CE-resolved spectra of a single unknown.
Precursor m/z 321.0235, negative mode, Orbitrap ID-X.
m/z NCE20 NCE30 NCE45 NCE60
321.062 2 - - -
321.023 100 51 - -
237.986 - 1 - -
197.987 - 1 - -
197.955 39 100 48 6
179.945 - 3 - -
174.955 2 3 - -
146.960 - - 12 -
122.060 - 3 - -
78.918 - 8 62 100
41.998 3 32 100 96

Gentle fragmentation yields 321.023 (C14H14BrN2O2-) as the main ion, while stronger fragmentation makes 78.918 (Br-) the main ion.
{"adduct": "[M-H]-", "fragments": "197.955 C7H5BrNO-; 78.918 Br-; 41.998 CNO-", "formula": "C14H15BrN2O2", "smiles": "O=C(NC1CC(=O)N(C2CC2)C1)c1ccc(Br)cc1"}
